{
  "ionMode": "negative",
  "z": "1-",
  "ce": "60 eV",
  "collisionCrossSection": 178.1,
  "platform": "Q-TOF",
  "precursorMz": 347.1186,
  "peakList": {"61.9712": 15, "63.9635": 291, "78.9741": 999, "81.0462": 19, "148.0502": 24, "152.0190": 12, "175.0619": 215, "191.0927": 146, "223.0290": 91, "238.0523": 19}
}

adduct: [M-H]-
neutral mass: 348.1256
formula: C16H20N4O3S
fragments: 175.0619 C8H7N4O-, 78.9741 HNO2S-, 63.9635 O2S-
smiles: CN1C(=O)CC(NS(=O)(=O)Cc2ccccc2)C1c1ccnn1C
